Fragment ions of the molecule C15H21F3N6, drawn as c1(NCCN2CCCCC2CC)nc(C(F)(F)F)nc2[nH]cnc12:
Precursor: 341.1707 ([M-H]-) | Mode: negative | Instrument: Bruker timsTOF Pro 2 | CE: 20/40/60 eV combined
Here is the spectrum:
90.0093:40 117.0207:125 132.0331:40 186.0168:114 187.0241:26 201.0257:133 202.0346:38 214.0344:411 215.0331:31 341.1699:999
Collision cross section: 185.2
